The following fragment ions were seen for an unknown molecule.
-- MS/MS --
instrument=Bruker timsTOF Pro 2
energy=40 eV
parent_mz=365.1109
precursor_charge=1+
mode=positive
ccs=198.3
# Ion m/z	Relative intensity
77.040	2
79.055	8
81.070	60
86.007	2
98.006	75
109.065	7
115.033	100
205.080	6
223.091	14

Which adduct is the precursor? [M+H]+. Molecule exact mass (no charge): 364.1028. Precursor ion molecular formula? C16H21N4O2S2+. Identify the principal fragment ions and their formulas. 115.033 C4H7N2S+, 98.006 C4H4NS+, 81.070 C6H9+. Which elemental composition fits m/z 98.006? C4H4NS+. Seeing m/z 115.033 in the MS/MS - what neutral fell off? C12H14N2O2S. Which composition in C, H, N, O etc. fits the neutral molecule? C16H20N4O2S2. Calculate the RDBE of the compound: 9. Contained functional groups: amide, thiazole. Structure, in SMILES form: c1(CNC(=O)C2CCC(C(=O)NCc3nccs3)CC2)nccs1.
